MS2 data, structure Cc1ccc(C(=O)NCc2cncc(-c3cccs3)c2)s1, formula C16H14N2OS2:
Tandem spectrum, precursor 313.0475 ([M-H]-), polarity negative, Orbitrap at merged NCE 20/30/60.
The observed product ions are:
56.9798; 10,
97.0111; 95 [C5H5S-],
160.0218; 16 [C9H6NS-],
187.0327; 11 [C10H7N2S-],
206.9679; 6,
215.0274; 100 [C11H7N2OS-],
298.0231; 9 [C15H10N2OS2-],
313.0463; 81 [C16H13N2OS2-]
